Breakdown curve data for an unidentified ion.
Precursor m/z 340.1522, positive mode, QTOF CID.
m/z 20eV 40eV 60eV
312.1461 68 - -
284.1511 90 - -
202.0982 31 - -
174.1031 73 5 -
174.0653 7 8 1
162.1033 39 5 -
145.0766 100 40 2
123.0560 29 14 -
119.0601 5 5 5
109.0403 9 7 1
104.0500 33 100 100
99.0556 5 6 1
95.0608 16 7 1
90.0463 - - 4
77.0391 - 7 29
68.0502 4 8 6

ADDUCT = [M+H]+
FRAGMENTS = 123.0560 C6H7N2O+, 95.0608 C5H7N2+, 77.0391 C6H5+
FORMULA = C16H17N7O2
SMILES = CC(C(=O)NCc1nc(C2CC2)no1)n1nnc(-c2ccccc2)n1
